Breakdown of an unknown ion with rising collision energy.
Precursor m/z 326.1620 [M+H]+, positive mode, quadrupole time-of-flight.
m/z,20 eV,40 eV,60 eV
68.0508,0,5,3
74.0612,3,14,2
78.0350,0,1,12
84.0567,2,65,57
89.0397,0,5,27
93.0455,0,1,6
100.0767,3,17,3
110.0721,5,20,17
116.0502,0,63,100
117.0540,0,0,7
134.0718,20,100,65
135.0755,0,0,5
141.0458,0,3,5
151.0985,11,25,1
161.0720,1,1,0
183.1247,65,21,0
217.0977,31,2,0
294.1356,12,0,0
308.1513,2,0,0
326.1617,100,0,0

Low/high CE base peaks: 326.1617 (C17H20N5O2+) / 116.0502 (C8H6N+).
1. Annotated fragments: 294.1356 C16H16N5O+, 217.0977 C12H13N2O2+, 183.1247 C8H15N4O+, 151.0985 C7H11N4+, 134.0718 C7H8N3+, 116.0502 C8H6N+, 110.0721 C5H8N3+, 100.0767 C5H10NO+
2. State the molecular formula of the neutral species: C17H19N5O2
3. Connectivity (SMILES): COC1CC(c2nc(C)n[nH]2)N(C(=O)Cc2ccc(C#N)cc2)C1
